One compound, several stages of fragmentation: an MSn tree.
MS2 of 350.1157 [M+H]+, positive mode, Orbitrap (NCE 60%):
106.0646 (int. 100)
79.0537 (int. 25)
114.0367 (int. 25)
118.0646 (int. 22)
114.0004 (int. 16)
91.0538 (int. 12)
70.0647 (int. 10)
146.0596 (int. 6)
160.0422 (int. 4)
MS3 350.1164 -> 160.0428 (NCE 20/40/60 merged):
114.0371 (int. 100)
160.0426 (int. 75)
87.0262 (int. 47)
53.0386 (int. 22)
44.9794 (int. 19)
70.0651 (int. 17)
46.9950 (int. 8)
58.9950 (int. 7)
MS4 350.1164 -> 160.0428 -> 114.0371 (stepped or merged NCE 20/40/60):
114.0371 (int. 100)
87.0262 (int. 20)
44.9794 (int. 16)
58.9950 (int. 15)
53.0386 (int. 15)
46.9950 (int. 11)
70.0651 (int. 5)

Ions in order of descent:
C16H20N3O4S+ -(C10H10N2O2)-> C6H10NO2S+ -(CH2O2)-> C5H8NS+
{"formula": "C16H19N3O4S", "class": "Lactams / Beta lactams", "np_class": "Amino acids and Peptides > β-lactams", "name": "Ampicillin", "smiles": "CC1(C)SC2C(NC(=O)C(N)c3ccccc3)C(=O)N2C1C(=O)O"}
